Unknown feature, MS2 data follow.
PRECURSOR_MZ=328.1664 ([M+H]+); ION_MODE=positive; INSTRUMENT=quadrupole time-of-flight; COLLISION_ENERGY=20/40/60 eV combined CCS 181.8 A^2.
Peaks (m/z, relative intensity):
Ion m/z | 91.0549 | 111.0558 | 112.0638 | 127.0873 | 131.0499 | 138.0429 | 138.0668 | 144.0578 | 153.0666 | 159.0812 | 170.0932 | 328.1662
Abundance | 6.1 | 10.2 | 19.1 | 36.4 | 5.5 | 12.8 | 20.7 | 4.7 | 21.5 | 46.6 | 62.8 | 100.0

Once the [M+H]+ adduct is accounted for, M = 328.1664 - 1.0073 = 327.1591 Da.
Filtering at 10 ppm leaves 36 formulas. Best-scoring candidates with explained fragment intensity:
C15H22FN3O4 -1.0 ppm, 100%
C18H21N3O3 +2.5 ppm, 100%
C12H22N7O2P +5.7 ppm, 100%
C11H18FN9O2 +7.3 ppm, 100%
Fragment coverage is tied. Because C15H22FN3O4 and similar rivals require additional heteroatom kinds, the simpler C18H21N3O3 is chosen (+2.5 ppm; RDBE 10).
Peak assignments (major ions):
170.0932 C7H12N3O2+, loss of C11H10O
159.0812 C11H11O+, loss of C7H11N3O2
153.0666 C7H9N2O2+, loss of C11H13NO
138.0668 C6H8N3O+, loss of C12H14O2
138.0429 C6H6N2O2+, loss of C12H16NO
127.0873 C6H11N2O+, loss of C12H11NO2
112.0638 C5H8N2O+, loss of C13H14NO2
Bond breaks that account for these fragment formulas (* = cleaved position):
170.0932 *NC(=O)c1c(C)nn(C)c1OC
159.0812 *C(C)c1oc2ccccc2c1C
153.0666 *C(=O)c1c(C)nn(C)c1OC
138.0668 *NC(=O)c1c(C)nn(C)c1*
Our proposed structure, COc1c(C(=O)NC(C)c2oc3ccccc3c2C)c(C)nn1C, matches the formula C18H21N3O3.
